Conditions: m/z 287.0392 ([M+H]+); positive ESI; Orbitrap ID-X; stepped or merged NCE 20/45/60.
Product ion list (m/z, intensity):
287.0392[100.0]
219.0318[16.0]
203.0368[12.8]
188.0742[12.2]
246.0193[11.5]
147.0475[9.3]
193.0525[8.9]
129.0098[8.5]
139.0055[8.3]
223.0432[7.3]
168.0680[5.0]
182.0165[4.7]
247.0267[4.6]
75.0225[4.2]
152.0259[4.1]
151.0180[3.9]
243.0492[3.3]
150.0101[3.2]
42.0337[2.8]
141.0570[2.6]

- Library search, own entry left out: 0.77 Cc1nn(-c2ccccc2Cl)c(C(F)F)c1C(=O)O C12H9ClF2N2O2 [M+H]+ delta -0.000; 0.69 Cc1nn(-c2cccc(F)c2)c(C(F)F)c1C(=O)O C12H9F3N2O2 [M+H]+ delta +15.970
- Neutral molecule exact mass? 286.0321
- Give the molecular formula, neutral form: C12H9ClF2N2O2
- What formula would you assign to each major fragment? 219.0318 C11H8ClN2O+; 203.0368 C11H8ClN2+; 188.0742 C11H9FN2+
- Which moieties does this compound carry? carboxylic acid; benzene ring; pyrazole; aryl chloride
- Identified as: 1-(3-chlorophenyl)-5-(difluoromethyl)-3-methyl-1H-pyrazole-4-carboxylic acid
- Any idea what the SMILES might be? Cc1nn(-c2cccc(Cl)c2)c(C(F)F)c1C(=O)O
